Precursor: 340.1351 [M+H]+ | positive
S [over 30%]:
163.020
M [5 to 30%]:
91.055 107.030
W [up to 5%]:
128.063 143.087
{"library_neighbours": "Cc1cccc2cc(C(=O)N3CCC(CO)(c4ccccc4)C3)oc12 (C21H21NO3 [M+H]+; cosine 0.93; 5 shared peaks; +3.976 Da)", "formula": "C20H18FNO3", "fragments": "163.020 C9H4FO2+; 107.030 C7H4F+", "smiles": "O=C(c1cc2cc(F)ccc2o1)N1CC(O)C(Cc2ccccc2)C1", "instrument": "Bruker timsTOF Pro 2", "collision_energy": "40 eV", "ccs": "178.1"}
